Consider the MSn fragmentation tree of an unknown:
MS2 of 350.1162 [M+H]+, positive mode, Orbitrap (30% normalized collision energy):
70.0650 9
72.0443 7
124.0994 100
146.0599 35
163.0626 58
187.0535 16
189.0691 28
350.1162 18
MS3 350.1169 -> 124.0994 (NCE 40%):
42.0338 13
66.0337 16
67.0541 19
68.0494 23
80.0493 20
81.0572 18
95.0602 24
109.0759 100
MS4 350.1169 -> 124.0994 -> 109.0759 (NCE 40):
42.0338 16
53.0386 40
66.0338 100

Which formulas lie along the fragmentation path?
C16H20N3O4S+ -(C9H8NO4S)-> C7H12N2+ -(CH3)-> C6H9N2+
Proposed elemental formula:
C16H19N3O4S
Identify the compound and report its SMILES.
CCn1nc(C)c(S(=O)(=O)N2CCc3cc(C(=O)O)ccc32)c1C
